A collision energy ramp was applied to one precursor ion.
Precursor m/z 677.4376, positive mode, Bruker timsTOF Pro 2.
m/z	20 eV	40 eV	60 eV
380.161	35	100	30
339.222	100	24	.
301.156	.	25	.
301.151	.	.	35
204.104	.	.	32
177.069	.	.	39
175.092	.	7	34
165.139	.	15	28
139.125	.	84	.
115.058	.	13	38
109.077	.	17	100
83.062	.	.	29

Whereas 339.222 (C17H31N4OS+) is the most intense fragment under gentle conditions, 109.077 (C6H9N2+) prevails under harsh ones.
- What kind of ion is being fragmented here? [2M+H]+
- Which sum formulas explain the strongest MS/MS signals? 339.222 C17H31N4OS+, 165.139 C10H17N2+, 139.125 C8H15N2+, 115.058 C6H11S+, 109.077 C6H9N2+, 83.062 C4H7N2+
- Anyone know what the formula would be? C17H30N4OS
- What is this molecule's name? 1-[1-(1-tert-butyl-3-methyl-1H-pyrazol-4-yl)ethyl]-3-[(2-methylthiolan-2-yl)methyl]urea
- Deduced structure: Cc1nn(C(C)(C)C)cc1C(C)NC(=O)NCC1(C)CCCS1
